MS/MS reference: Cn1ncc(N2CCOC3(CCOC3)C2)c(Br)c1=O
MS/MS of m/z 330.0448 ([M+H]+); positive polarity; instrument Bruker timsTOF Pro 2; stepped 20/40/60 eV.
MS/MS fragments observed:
0-5%:
260.0037 [C8H11BrN3O2+] 215.9772 [C6H7BrN3O+] 150.0670 [C7H8N3O+] 108.0453 [C6H6NO+] 123.0561
5-30%:
229.9931 [C7H9BrN3O+] 201.9744 152.0825 [C7H10N3O+] 220.1088 [C11H14N3O2+]
30-100%:
330.0454 [C12H17BrN3O3+]
CCS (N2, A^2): 159.8
